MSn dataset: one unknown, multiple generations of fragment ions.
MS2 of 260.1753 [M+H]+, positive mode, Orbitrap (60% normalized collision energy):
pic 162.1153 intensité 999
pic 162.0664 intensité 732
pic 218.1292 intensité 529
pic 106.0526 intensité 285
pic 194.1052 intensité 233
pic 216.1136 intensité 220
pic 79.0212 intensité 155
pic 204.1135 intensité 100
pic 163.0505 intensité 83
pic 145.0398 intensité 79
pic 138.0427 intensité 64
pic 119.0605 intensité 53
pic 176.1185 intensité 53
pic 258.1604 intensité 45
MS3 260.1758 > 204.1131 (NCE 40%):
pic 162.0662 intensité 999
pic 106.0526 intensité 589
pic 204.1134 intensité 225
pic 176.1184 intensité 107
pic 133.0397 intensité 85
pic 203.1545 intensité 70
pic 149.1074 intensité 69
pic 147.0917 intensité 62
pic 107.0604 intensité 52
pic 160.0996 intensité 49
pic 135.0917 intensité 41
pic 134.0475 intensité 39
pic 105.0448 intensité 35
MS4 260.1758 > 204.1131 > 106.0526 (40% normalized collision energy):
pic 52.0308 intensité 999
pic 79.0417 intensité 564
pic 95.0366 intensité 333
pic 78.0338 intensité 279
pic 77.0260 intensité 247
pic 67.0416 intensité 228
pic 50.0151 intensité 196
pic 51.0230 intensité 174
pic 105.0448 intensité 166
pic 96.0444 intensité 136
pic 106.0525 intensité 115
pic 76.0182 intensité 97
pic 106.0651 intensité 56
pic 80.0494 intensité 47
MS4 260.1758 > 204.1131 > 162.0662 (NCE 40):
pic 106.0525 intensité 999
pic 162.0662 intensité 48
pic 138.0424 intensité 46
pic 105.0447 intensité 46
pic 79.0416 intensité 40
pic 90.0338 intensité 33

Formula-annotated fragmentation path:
C15H22N3O+ -(C4H8)-> C11H14N3O+ -(C5H8NO)-> C6H6N2+
C15H22N3O+ -(C4H8)-> C11H14N3O+ -(C3H6)-> C8H8N3O+
{"formula": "C15H21N3O", "smiles": "CC1CN(C(=O)c2ccnc(N3CCC(C)C3)c2)C1"}
